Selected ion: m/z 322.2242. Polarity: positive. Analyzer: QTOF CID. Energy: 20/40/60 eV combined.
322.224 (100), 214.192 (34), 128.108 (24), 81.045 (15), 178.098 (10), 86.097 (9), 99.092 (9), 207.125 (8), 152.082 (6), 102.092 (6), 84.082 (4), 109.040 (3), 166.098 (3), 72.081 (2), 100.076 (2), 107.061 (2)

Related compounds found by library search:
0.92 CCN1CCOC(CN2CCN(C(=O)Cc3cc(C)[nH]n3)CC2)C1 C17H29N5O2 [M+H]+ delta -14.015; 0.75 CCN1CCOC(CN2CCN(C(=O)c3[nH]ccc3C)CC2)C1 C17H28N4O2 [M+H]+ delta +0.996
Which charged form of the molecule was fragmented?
[M+H]+
Composition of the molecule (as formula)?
C16H27N5O2
Annotate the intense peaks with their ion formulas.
214.192 C11H24N3O+, 128.108 C7H14NO+, 81.045 C4H5N2+
Structure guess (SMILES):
CCN1CCOC(CN2CCN(C(=O)Cc3ccn[nH]3)CC2)C1
Which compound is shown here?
1-{4-[(4-ethylmorpholin-2-yl)methyl]piperazin-1-yl}-2-(1H-pyrazol-5-yl)ethan-1-one
